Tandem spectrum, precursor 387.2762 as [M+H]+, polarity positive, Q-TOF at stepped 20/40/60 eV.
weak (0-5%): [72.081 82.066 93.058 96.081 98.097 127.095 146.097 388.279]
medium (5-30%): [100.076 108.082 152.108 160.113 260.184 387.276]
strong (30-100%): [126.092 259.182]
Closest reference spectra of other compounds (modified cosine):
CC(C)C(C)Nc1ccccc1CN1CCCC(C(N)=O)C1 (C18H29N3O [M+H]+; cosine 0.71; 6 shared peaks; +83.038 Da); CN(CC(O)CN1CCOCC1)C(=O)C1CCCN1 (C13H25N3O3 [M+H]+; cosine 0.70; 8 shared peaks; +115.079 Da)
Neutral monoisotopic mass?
386.2682
Identify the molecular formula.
C22H34N4O2
Putative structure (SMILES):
NC(=O)C1CCCN(Cc2ccccc2NC2CCN(C3CCOC3)CC2)C1
Chemical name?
1-[(2-{[1-(oxolan-3-yl)piperidin-4-yl]amino}phenyl)methyl]piperidine-3-carboxamide
